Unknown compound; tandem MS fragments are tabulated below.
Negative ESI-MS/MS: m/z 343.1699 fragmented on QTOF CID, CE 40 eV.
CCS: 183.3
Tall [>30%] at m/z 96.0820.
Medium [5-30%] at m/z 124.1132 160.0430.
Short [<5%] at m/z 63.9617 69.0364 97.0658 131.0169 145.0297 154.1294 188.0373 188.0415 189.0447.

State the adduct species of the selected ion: [M-H]-. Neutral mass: 344.1770. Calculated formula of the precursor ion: C16H27N2O4S-. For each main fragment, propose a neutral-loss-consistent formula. 160.0430 C6H10NO2S-, 124.1132 C8H14N-, 97.0658 C6H9O-, 96.0820 C6H10N-. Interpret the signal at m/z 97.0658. C6H9O-. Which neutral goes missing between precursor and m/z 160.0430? C10H17NO2. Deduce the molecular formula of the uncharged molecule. C16H28N2O4S. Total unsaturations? 4. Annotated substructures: sulfone; urea. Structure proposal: O=C(NCC1CCS(=O)(=O)CC1)N1CCOCC(C2CCC2)C1.
